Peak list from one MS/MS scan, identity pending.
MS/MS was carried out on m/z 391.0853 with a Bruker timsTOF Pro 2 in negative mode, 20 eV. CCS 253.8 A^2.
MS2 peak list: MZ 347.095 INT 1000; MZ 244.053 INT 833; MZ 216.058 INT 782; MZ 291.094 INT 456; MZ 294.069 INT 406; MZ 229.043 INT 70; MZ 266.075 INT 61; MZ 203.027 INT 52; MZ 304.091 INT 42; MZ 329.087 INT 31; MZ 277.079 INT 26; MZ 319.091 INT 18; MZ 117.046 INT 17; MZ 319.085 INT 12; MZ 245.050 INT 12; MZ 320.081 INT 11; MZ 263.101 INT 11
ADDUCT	[M-H]-
NEUTRAL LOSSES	CO2 (carbon dioxide) to 347.095
FORMULA	C20H13FN4O4
GROUPS	carboxylic acid, lactam, benzene ring, aryl fluoride
SMILES	O=C1CCC2(C(=O)O)N1c1ccc(F)cc1-c1nc(=O)c(-c3ccccc3)nn12
